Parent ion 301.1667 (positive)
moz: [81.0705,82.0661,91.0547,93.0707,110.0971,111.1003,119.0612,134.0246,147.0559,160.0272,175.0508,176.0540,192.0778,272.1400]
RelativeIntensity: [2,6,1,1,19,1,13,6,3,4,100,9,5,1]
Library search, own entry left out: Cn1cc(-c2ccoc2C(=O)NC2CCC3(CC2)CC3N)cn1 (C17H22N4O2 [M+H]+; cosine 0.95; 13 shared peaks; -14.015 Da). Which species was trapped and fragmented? [M+H]+. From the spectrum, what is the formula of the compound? C16H20N4O2. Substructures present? amide, secondary amine, pyrrolidine, furan, pyrazole. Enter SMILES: Cn1cc(-c2ccoc2C(=O)NC2CCNC23CCC3)cn1. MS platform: Bruker timsTOF Pro 2. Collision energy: 40 eV. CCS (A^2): 174.3.
